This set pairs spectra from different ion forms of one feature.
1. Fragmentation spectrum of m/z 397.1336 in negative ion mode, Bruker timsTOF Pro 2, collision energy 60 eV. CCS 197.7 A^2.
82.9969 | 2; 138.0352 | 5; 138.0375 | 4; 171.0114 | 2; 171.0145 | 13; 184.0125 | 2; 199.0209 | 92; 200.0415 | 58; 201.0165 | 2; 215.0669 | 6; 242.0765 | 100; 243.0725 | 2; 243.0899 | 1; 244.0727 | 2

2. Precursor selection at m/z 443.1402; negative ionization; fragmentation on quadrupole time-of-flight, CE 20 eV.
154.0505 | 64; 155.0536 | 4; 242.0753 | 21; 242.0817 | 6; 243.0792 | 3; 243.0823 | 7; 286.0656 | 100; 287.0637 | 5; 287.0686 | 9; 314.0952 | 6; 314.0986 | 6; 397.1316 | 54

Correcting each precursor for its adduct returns 398.1409 from 397.1336 as [M-H]-, 398.1420 from 443.1402 as [M+HCOO]-.
1. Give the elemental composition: C20H22N4O3S
2. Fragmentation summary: from the [M-H]- precursor, 242.0765 C13H12N3S-
3. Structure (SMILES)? C=CCNC(=O)C(C)OC(=O)c1cc(-c2cccs2)nc2c1cnn2C(C)C
4. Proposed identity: 1-[(prop-2-en-1-yl)carbamoyl]ethyl 1-(propan-2-yl)-6-(thiophen-2-yl)-1H-pyrazolo[3,4-b]pyridine-4-carboxylate
